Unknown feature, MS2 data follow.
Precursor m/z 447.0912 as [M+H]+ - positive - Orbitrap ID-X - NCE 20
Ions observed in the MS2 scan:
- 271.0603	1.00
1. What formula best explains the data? C21H18O11
2. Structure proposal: O=C(O)C1OC(Oc2cc3oc(-c4ccccc4)cc(=O)c3c(O)c2O)C(O)C(O)C1O
3. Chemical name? Baicalin
4. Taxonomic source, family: Lamiaceae
